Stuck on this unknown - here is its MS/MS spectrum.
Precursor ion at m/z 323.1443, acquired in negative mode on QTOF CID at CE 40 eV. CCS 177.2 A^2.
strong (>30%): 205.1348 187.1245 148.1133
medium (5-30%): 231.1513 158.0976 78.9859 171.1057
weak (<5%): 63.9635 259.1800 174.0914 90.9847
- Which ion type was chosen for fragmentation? [M-H]-
- What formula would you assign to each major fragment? 205.1348 C12H17N2O-, 187.1245 C12H15N2-, 148.1133 C10H14N-
- What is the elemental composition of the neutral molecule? C16H24N2O3S
- Predicted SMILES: CCc1cccc(CC)c1NC(=O)CN1CCS(=O)(=O)CC1
- Compound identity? N-(2,6-diethylphenyl)-2-(1,1-dioxo-1lambda6-thiomorpholin-4-yl)acetamide
